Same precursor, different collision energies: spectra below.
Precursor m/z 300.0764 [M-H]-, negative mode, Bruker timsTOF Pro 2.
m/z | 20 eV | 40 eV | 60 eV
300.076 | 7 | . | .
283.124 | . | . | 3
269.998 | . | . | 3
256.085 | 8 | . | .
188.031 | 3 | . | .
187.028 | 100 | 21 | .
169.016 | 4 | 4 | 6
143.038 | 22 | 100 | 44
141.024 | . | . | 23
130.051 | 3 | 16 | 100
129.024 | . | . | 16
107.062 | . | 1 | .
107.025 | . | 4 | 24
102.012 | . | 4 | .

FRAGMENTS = 143.038 C6H8ClN2-; 141.024 C6H6ClN2-; 130.051 C5H8NO3-; 129.024 C5H6ClN2-
FORMULA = C12H16ClN3O4
SMILES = n1(CC(=O)N2CCOCC2C(=O)O)nc(C)c(Cl)c1C
